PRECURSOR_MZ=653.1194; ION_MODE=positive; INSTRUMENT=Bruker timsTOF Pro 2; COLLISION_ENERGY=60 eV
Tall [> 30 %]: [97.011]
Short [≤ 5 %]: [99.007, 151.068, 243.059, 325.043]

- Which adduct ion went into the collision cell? [2M+H]+
- Calculate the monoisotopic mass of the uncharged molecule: 326.0559
- Top-ranked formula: C14H15FN2O2S2
- Give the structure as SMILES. O=S1(=O)CCCN1c1cc(NCc2ccsc2)ccc1F
- Known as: 2-(2-fluoro-5-{[(thiophen-3-yl)methyl]amino}phenyl)-1lambda6,2-thiazolidine-1,1-dione
